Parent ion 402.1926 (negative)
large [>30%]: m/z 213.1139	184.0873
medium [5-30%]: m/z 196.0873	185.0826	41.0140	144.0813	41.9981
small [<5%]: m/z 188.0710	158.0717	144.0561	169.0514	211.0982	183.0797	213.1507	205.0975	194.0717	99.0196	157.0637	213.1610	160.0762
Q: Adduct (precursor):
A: [M-H]-
Q: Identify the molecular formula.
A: C23H25N5O2
Q: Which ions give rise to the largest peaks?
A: 213.1139 C12H13N4-, 196.0873 C12H10N3-, 185.0826 C10H9N4-, 184.0873 C11H10N3-, 41.0140 CHN2-
Q: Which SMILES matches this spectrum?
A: n1c(-c2ccccc2)n[nH]c1C1CCCN1C(=O)CNC(=O)c1cc(C)cc(C)c1
Q: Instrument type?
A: Orbitrap ID-X
Q: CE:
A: NCE 60%
